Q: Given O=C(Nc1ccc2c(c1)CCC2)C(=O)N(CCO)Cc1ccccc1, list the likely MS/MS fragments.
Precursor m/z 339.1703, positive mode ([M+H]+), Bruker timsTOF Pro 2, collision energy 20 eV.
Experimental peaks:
	91.055 [100] [C7H7+]
	134.097 [7] [C9H12N+]
	146.097 [2] [C10H12N+]
	224.144 [11]
	234.129 [7]
	247.108 [13] [C13H15N2O3+]
	261.124 [8] [C14H17N2O3+]
	321.161 [42] [C20H21N2O2+]
	339.171 [4] [C20H23N2O3+]
CCS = 188.8
